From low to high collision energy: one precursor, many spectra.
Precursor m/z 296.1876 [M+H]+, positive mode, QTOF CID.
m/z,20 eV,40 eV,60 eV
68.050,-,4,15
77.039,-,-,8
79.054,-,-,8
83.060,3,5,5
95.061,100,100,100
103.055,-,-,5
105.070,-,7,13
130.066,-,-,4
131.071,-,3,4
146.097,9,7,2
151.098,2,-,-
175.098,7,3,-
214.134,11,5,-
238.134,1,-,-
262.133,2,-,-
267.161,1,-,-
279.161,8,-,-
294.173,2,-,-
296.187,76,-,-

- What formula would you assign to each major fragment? 214.134 C13H16N3+, 105.070 C8H9+, 95.061 C5H7N2+
- Best-fit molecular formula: C17H21N5
- Tentative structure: Cc1ccc(C)c(-n2ncc(NCc3cn(C)cn3)c2C)c1
- Title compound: 1-(2,5-dimethylphenyl)-5-methyl-N-[(1-methyl-1H-imidazol-4-yl)methyl]-1H-pyrazol-4-amine
